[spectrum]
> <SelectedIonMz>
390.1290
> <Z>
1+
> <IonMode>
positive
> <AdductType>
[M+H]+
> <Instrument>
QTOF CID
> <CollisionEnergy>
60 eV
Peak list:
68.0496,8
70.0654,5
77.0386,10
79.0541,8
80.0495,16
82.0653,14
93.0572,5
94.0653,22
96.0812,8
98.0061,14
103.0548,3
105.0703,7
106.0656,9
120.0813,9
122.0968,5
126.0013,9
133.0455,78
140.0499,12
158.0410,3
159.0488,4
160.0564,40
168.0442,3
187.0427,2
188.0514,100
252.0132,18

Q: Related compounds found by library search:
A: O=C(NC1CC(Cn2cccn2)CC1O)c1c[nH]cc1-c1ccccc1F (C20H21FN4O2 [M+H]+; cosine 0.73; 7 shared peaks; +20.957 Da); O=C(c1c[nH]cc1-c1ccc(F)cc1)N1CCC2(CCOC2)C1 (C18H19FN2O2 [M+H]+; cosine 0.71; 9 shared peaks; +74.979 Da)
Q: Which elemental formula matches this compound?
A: C19H20FN3O3S
Q: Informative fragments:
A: 77.0386 = phenyl
Q: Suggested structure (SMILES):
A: O=S(=O)(NC12CC3CCC(N3)C1C2)c1cccnc1Oc1ccc(F)cc1
